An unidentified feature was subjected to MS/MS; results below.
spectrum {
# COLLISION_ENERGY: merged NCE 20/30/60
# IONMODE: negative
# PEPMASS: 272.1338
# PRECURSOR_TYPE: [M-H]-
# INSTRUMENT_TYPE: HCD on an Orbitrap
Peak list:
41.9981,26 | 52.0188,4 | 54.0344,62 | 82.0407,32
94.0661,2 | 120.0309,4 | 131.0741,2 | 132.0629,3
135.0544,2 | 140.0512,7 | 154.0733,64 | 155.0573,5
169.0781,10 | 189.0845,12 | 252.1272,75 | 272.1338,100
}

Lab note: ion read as [M-H]-, so M = 272.1338 + 1.0073 = 273.1411 Da.
Within 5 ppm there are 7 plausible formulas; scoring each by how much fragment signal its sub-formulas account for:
C13H21ClFN3 +1.0 ppm, 64%
C9H22F2N3O2P -2.5 ppm, 75%
C11H17F2N5O +3.5 ppm, 97%
No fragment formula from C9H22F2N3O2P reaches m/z 135.0544, yet C11H17F2N5O explains it as C5H5N5-.
Note: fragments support C11H17F2N5O best. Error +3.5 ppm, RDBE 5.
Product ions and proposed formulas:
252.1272 C11H15FN5O-, loss of hydrogen fluoride (FH)
189.0845 C8H11F2N2O-, loss of C3H5N3
169.0781 C8H10FN2O-, loss of C3H6FN3
154.0733 C5H8N5O-, loss of C6H8F2
140.0512 C7H7FNO-, loss of C4H9FN4
120.0309 C4H2N5-, loss of C7H14F2O
82.0407 C3H4N3-, loss of C8H12F2N2O
54.0344 C3H4N-, loss of C8H12F2N4O
41.9981 CNO-, loss of C10H16F2N4; cyanate
Here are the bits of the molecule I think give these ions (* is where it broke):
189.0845 *CNC(=O)NC1CCC(F)(F)CC1
154.0733 *NC(=O)NCc1cnnn1C
82.0407 *c1cnnn1C
Matched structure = 1-(4,4-difluorocyclohexyl)-3-[(1-methyl-1H-1,2,3-triazol-5-yl)methyl]urea, C11H17F2N5O, Cn1nncc1CNC(=O)NC1CCC(F)(F)CC1
